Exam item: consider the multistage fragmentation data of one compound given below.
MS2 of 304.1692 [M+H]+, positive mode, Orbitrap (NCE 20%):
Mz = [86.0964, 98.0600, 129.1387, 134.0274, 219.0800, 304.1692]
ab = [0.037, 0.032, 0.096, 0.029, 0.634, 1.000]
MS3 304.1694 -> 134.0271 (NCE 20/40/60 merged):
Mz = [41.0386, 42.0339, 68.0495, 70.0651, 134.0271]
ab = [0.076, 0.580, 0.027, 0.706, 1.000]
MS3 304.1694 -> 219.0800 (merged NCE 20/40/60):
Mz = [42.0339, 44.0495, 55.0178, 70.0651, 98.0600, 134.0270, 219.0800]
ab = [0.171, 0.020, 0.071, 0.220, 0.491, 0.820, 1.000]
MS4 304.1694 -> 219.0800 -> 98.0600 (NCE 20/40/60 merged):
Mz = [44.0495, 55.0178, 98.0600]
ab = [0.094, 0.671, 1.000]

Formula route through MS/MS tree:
C13H26N3O3S+ -(C9H18N2O)-> C4H8NO2S+
C13H26N3O3S+ -(C5H11N)-> C8H15N2O3S+ -(C3H7NO2S)-> C5H8NO+
- Anyone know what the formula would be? C13H25N3O3S
- Structure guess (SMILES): CN1CCN(C(=O)CCN2CCCS2(=O)=O)C(C)(C)C1
